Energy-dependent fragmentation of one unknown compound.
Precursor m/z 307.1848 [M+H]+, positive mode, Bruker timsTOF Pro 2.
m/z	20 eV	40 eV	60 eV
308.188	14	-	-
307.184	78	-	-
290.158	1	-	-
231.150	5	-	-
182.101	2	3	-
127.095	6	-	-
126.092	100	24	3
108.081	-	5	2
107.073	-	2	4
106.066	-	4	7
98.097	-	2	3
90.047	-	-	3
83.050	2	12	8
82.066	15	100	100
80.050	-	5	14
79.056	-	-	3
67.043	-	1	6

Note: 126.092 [C7H12NO+] is the top peak at low CE, replaced by 82.066 [C5H8N+] once the energy is high.
FRAGMENTS: 126.092 C7H12NO+, 83.050 C5H7O+, 82.066 C5H8N+, 80.050 C5H6N+
FORMULA: C17H26N2OS
SMILES: c1cc(CSC(C)C)cc(NC(=O)CC2CCNCC2)c1
NAME: 2-(piperidin-4-yl)-N-{3-[(propan-2-ylsulfanyl)methyl]phenyl}acetamide
